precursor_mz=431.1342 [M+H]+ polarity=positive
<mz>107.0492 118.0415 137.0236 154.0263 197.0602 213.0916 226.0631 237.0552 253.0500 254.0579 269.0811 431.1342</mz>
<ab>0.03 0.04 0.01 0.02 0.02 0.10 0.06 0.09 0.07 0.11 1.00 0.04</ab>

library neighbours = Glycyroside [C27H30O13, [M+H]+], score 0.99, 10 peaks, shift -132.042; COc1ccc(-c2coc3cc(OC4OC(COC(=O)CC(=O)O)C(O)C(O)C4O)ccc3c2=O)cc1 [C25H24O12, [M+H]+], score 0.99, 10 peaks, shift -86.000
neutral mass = 430.1264
formula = C22H22O9
fragments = 269.0811 C16H13O4+; 254.0579 C15H10O4+; 237.0552 C15H9O3+
rdbe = 12
np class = Shikimates and Phenylpropanoids; Isoflavonoids
smiles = COc1ccc(-c2coc3cc(OC4OC(CO)C(O)C(O)C4O)ccc3c2=O)cc1
name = Ononin
instrument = Orbitrap ID-X
collision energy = stepped or merged NCE 15/20/60
